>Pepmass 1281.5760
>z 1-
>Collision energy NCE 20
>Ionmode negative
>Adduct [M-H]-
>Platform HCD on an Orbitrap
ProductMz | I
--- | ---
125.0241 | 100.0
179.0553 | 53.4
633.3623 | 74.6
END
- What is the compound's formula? C59H94O30
- What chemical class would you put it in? Terpene glycosides
- Where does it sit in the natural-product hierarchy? Terpenoids > Triterpenoids > Oleanane triterpenoids
- Structure, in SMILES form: CC1(C)CCC2(C(=O)OC3OC(COC4OC(COC5OC(CO)C(O)C(O)C5O)C(O)C(O)C4O)C(O)C(OC4OC(CO)C(O)C(O)C4O)C3O)C(O)CC3(C)C(=CCC4C5(C)CCC(OC6OCC(O)C(O)C6O)C(C)(C(=O)O)C5CCC43C)C2C1
- What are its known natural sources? Saponaria officinalis
